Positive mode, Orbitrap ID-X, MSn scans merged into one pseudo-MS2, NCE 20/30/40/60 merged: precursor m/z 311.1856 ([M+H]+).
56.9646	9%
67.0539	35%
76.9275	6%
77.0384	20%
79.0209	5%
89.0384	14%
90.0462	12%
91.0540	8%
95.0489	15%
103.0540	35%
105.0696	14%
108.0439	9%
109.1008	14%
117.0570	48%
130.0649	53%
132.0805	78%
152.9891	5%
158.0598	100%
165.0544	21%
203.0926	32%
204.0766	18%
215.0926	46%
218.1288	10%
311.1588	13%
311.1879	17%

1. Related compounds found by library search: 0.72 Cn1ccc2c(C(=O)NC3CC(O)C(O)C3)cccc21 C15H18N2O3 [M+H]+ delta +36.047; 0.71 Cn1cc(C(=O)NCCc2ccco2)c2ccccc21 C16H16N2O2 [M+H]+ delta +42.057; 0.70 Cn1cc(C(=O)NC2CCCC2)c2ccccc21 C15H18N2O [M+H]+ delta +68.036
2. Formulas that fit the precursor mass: C10H26N6O3S (-1.2 ppm), C8H20F2N10O (-2.1 ppm), C18H22N4O (-3.3 ppm); 12 CHNOPSFCl formulas within 5 ppm
3. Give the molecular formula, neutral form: C18H22N4O
4. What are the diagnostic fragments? 77.0384 = phenyl
5. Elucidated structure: Cc1ccc(-n2cc(C(=O)NCCC3=CCCCC3)nn2)cc1
